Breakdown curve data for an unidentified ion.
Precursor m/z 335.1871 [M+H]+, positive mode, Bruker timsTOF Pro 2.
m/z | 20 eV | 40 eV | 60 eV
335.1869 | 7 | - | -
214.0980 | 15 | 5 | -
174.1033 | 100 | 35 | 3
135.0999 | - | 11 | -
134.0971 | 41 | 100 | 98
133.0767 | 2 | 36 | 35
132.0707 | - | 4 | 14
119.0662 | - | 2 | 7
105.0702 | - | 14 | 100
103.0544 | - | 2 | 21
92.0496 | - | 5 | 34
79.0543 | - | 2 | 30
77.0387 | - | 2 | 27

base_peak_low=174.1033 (C10H12N3+); base_peak_high=105.0702 (C8H9+)
{"formula": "C20H22N4O", "smiles": "c1(C)cccc(C)c1NCC(=O)Nc1ccccc1-n1nccc1C"}
